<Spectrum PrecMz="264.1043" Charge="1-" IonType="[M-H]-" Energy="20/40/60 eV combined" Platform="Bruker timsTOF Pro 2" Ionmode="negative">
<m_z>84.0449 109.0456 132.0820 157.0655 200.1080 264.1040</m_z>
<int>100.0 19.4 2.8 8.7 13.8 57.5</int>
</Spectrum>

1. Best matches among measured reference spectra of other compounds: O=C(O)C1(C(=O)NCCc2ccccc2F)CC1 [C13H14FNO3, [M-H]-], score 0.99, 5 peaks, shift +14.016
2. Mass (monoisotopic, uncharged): 265.1114
3. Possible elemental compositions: C14H16FNO3 (+0.6 ppm), C9H17ClFN5O (+3.8 ppm), C9H20ClN5S (-4.6 ppm), C14H19NO2S (-7.8 ppm), C12H15F4NO (+9.8 ppm); 17 CHNOPSFCl formulas within 10 ppm
4. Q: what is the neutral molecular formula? C14H16FNO3
5. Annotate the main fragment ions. 200.1080 C13H14NO-, 109.0456 C7H6F-, 84.0449 C4H6NO-
6. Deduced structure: CC(Cc1ccccc1F)NC(=O)C1(C(=O)O)CC1
7. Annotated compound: 1-{[1-(2-fluorophenyl)propan-2-yl]carbamoyl}cyclopropane-1-carboxylic acid
